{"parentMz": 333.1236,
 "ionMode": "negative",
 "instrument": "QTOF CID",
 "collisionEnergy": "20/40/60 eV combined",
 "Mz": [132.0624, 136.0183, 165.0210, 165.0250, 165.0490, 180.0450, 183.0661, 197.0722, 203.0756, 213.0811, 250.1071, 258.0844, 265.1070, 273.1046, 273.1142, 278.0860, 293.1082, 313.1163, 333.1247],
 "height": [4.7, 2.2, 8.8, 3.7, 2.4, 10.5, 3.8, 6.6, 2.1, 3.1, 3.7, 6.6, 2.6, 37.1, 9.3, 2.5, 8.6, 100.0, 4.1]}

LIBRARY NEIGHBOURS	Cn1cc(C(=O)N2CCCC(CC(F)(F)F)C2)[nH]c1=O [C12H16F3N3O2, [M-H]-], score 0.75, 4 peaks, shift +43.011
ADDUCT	[M-H]-
CANDIDATE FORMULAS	C10H24F2N4O2S2 (0.0 ppm), C15H18F4N2O2 (+1.3 ppm), C14H24Cl2N4O (-5.5 ppm), C18H23O4P (-7.5 ppm), C14H20F2N2O5 (-9.4 ppm); 63 CHNOPSFCl formulas within 10 ppm
FORMULA	C15H18F4N2O2
PRECURSOR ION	C15H17F4N2O2-
FRAGMENTS	313.1163 C15H16F3N2O2-; 293.1082 C15H15F2N2O2-; 273.1046 C15H14FN2O2-; 213.0811 C13H10FN2-; 132.0624 C6H8F2N-
NEUTRAL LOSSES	FH (hydrogen fluoride) to 313.1163
SMILES	COc1ccc(F)cc1CNC(=O)N1CCCC(C(F)(F)F)C1
NAME	(3R)-N-[(5-fluoro-2-methoxyphenyl)methyl]-3-(trifluoromethyl)piperidine-1-carboxamide
